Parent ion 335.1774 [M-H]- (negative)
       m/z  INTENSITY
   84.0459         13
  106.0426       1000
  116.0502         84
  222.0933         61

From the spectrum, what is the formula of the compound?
C21H24N2O2
Fragment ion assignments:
222.0933 C15H12NO-, 116.0502 C8H6N-, 106.0426 C7H6O-
The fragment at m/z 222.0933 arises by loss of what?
C6H11NO
Structural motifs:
lactam; phenol; aniline nitrogen; benzene ring
Translate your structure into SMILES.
O=C1CCCN1CCC1CN(Cc2cccc(O)c2)c2ccccc21
Instrument:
Bruker timsTOF Pro 2
Collision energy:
60 eV
CCS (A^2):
180.8
